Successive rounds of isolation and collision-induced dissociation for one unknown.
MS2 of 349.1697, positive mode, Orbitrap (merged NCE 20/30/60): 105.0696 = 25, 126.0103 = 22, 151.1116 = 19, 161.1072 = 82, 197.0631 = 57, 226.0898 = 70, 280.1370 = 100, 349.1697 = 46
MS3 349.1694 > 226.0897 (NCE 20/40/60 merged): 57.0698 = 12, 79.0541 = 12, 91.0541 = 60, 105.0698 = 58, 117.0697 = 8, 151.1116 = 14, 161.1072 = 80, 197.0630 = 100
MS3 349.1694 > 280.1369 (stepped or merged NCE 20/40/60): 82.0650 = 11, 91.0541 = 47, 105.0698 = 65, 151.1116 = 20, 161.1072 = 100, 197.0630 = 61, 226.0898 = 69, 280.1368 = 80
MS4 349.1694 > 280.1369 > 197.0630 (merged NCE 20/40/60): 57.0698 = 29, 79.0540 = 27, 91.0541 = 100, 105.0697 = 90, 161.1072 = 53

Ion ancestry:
C17H25N4O2S+ -(C6H9N3)-> C11H16NO2S+
C17H25N4O2S+ -(C2H3N3)-> C15H22NO2S+ -(C5H9N)-> C10H13O2S+
{"adduct": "[M+H]+", "formula": "C17H24N4O2S", "smiles": "C1(n2nccn2)CCN(S(=O)(=O)c2ccc(C(C)(C)C)cc2)CC1"}
